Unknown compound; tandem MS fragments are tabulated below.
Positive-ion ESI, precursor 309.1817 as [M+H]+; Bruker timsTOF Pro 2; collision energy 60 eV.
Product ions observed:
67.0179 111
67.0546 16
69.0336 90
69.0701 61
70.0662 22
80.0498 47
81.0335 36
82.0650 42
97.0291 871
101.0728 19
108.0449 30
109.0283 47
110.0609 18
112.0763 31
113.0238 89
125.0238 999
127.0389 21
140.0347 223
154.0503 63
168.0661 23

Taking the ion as [M+H]+, the neutral mass is 309.1817 - 1.0073 = 308.1744 Da.
Candidates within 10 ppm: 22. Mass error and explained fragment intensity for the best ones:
C9H24N8O2S +0.4 ppm, 55%
C16H24N2O4 +2.6 ppm, 100%
C14H26F2N2OS +3.4 ppm, 67%
C11H25ClN6O2 +5.4 ppm, 61%
C10H25N6O3P +6.0 ppm, 53%
Second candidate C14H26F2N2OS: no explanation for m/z 97.0291. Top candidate C16H24N2O4: C5H5O2+.
Record: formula C16H24N2O4; mass accuracy +2.6 ppm; RDBE 6; chosen by fragment support.
Interpreting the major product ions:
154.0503 C7H8NO3+, loss of C9H17NO
140.0347 C6H6NO3+, loss of C10H19NO
125.0238 C6H5O3+, loss of C10H20N2O
113.0238 C5H5O3+, loss of C11H20N2O
97.0291 C5H5O2+, loss of C11H20N2O2
69.0336 C4H5O+, loss of C12H20N2O3
67.0179 C4H3O+, loss of C12H22N2O3
Compound: NC(=O)CN(CCC1CCCCC1)Cc1cc(=O)c(O)co1; Formula: C16H24N2O4
